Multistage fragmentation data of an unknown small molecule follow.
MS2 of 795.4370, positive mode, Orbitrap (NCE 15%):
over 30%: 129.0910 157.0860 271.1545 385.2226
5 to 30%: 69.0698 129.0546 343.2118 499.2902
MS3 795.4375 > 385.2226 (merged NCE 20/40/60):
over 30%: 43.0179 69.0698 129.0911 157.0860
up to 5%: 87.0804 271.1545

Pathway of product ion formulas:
C38H67O17+ -(C18H34O10)-> C20H33O7+
{"adduct": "[M+H]+", "formula": "C38H66O17", "smiles": "CCC(C)C(OC(C)=O)C(=O)OC(C(=O)OC(C(=O)OC(C(=O)OC(C(=O)OCC(O)C(O)C(O)C(O)CO)C(C)CC)C(C)CC)C(C)CC)C(C)CC"}
